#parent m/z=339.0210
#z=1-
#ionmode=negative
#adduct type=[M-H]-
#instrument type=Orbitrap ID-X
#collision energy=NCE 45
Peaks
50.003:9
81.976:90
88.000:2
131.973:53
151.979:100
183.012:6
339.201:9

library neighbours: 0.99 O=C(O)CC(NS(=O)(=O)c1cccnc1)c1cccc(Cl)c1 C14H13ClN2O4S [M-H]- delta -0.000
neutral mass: 340.0276
candidate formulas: C11H15F2N2O2PS2 (+0.6 ppm), C15H6ClFN6O (+2.1 ppm), C10H11F3N4O2S2 (+2.1 ppm), C15H8F4N2OS (-3.1 ppm), C9H16ClF3N2O2S2 (-3.3 ppm); 69 CHNOPSFCl formulas within 5 ppm
formula: C10H11F3N4O2S2
fragments: 151.979 C4HF3NS-, 131.973 C4F2NS-, 81.976 C3NS-
rdbe: 6
groups: sulfonamide, pyrazole, thiazole, trifluoromethyl
smiles: Cc1cnn(C)c1S(=O)(=O)NCc1nc(C(F)(F)F)cs1
